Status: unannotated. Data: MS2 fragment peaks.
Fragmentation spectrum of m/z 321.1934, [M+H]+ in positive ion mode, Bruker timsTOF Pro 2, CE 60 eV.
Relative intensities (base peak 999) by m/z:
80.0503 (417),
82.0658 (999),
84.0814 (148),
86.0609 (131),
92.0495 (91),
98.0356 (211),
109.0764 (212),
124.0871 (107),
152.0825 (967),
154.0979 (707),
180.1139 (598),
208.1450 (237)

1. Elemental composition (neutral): C16H24N4O3
2. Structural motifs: imide; piperidine
3. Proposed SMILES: CC(C)(C)c1nc(N2CCC(N3C(=O)CCCC3=O)CC2)no1
4. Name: 1'-(5-tert-butyl-1,2,4-oxadiazol-3-yl)-[1,4'-bipiperidine]-2,6-dione
